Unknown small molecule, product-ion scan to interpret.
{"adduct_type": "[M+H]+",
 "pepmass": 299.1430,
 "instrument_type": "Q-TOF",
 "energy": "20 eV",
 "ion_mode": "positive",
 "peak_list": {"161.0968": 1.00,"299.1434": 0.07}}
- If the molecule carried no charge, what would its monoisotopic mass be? 298.1351
- Annotated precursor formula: C14H23N2O3S+
- Fragment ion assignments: 161.0968 C11H13O+
- Fragment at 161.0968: C11H13O+
- Product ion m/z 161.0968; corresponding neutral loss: C3H10N2O2S
- Elemental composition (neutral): C14H22N2O3S
- Compute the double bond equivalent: 5
- List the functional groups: amide, sulfonamide, benzene ring
- Identity: 4-tert-butyl-N-(2-methanesulfonamidoethyl)benzamide
- Structure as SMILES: CC(C)(C)c1ccc(C(=O)NCCNS(C)(=O)=O)cc1
